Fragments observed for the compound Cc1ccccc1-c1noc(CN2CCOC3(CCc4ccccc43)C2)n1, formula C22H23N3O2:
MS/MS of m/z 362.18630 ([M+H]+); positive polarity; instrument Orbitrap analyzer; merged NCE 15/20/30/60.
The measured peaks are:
#MZ	Relative	Annotation
202.12235	100	C13H16NO+
129.06974	74	C10H9+
362.18543	13	C22H24N3O2+
128.06200	11	C10H8+
158.09635	8	C11H12N+
131.08542	7	C10H11+
74.05985	6	C3H8NO+
56.04942	5	C3H6N+
